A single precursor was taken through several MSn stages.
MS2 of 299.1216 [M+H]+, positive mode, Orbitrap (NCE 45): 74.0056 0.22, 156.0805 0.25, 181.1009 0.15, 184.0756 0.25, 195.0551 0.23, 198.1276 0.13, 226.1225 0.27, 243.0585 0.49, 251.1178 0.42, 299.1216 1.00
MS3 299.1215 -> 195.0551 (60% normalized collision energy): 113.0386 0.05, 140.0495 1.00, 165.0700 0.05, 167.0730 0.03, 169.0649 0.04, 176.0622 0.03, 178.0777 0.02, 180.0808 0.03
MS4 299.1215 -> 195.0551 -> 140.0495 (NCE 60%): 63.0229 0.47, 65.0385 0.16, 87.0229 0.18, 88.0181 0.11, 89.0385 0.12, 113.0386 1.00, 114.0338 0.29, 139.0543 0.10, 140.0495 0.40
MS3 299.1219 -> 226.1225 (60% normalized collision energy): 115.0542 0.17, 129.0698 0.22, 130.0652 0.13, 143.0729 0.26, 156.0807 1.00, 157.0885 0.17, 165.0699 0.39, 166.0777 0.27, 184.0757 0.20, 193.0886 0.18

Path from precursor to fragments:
C17H19N2OS+ -(C5H12S)-> C12H7N2O+ -(C2HNO)-> C10H6N+
1. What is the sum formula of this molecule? C17H18N2OS
2. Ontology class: Organoheterocyclic compounds / Diazanaphthalenes
3. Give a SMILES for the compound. CSc1nc(=O)c2c([nH]1)-c1ccccc1CC21CCCC1
